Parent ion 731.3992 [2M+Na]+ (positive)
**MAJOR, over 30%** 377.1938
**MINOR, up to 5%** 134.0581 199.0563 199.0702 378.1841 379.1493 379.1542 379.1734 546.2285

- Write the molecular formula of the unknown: C20H26N4O2
- Translate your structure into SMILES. CN(C)Cc1cc(OC2CCN(C(=O)c3cc[nH]c3C3CC3)C2)ccn1
- Instrument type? Bruker timsTOF Pro 2
- Which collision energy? stepped 20/40/60 eV
